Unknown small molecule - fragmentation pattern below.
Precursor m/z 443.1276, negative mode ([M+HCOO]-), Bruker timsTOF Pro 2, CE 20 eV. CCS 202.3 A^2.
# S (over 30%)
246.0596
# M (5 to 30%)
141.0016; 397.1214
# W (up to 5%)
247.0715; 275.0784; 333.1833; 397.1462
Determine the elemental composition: C21H22N2O4S. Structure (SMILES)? c1(N(CCC(=O)NCc2ccco2)S(=O)(=O)c2ccccc2)ccc(C)cc1.
